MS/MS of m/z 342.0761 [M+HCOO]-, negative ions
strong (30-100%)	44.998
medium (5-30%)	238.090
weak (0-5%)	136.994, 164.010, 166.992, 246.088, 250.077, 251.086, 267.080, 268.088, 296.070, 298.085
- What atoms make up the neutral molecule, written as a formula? C12H15N3O4S
- Equivalents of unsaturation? 7
- Substructure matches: alcohol; nitro; thioether; benzene ring
- Please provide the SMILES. O=[N+]([O-])c1ccc(SCCCCCCO)c2nonc12
- Identity: NBDHEX
- MS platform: Orbitrap ID-X
- Collision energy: NCE 15
